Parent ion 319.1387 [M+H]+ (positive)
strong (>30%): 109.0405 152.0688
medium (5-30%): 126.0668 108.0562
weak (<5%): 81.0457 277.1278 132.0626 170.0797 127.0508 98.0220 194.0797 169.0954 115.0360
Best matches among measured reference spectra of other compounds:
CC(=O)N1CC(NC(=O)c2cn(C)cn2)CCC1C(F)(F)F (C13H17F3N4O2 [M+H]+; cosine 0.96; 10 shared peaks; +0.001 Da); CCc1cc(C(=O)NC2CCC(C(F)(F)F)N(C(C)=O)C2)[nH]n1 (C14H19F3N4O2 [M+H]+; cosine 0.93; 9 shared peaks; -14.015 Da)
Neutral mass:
318.1304
Formula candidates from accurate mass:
C9H19N8O3P (-1.1 ppm), C13H17F3N4O2 (+3.3 ppm), C8H20F2N6O3S (+9.0 ppm); 45 CHNOPSFCl formulas within 10 ppm
Composition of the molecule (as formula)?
C13H17F3N4O2
Fragment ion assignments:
277.1278 C11H16F3N4O+; 152.0688 C6H9F3N+; 132.0626 C6H8F2N+
Propose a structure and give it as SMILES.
CC(=O)N1CC(NC(=O)c2c[nH]c(C)n2)CCC1C(F)(F)F
MS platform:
Bruker timsTOF Pro 2
Which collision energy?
40 eV
